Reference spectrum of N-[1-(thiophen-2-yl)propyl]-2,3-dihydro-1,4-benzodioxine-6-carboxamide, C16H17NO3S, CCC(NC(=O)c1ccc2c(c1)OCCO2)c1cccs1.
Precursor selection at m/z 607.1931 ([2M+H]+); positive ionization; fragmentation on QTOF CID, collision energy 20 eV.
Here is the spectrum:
strong (>30%): 304.100 [C16H18NO3S+]
medium (5-30%): 125.042 [C7H9S+] 180.066 [C9H10NO3+] 220.098 [C12H14NO3+]
weak (<5%): 163.040 [C9H7O3+]
